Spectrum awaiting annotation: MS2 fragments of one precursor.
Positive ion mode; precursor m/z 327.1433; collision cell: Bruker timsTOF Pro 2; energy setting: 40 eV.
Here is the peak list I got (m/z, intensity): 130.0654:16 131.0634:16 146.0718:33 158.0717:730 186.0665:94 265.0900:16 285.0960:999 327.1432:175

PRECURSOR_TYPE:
[M+H]+
What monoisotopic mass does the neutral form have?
326.1354
Ion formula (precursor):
C15H18F3N4O+
Q: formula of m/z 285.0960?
C12H12F3N4O+
List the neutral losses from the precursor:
C3H6 (propene) to 285.0960
What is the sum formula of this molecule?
C15H17F3N4O
SMILES:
CC(C)N(CC(F)(F)F)C(=O)Cn1nccc1-c1ccncc1
Compound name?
N-(propan-2-yl)-2-[5-(pyridin-4-yl)-1H-pyrazol-1-yl]-N-(2,2,2-trifluoroethyl)acetamide
